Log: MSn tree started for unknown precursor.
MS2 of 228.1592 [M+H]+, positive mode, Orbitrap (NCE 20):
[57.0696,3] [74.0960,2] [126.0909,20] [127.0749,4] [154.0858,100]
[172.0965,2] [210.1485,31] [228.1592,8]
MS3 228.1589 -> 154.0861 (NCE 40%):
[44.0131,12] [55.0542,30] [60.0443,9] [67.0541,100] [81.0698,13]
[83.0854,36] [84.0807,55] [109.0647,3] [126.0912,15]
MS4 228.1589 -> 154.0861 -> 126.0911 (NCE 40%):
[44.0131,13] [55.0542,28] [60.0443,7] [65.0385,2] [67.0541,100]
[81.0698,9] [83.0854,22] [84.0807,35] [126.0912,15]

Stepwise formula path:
C12H22NO3+ -(C4H10O)-> C8H12NO2+ -(CO)-> C7H12NO+
Empirical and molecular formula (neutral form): C12H21NO3. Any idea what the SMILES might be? OC(=O)C1(CC(=O)NC(C)(C)C)CCCC1. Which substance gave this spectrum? 1-[(tert-butylcarbamoyl)methyl]cyclopentane-1-carboxylic acid.
